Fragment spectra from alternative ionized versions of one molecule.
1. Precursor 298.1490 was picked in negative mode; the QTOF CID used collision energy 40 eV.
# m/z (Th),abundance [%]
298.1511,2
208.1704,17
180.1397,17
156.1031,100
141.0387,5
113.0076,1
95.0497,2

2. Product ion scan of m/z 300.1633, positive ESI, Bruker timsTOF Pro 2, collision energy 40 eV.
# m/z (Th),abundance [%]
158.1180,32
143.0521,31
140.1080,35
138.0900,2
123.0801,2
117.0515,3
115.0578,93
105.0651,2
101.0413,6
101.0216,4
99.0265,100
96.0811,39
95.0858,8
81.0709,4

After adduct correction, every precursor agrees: 299.1563 from 298.1490 as [M-H]-; 299.1560 from 300.1633 as [M+H]+.
Formula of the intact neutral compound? C15H25NO3S. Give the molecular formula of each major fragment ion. from the [M+H]+ precursor, 158.1180 C8H16NO2+, 140.1080 C8H14NO+, 115.0578 C6H11S+, 99.0265 C5H7S+, 96.0811 C6H10N+. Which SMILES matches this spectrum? O=C(O)CCC1CCCN(C(=O)CC2CCSCC2)C1.
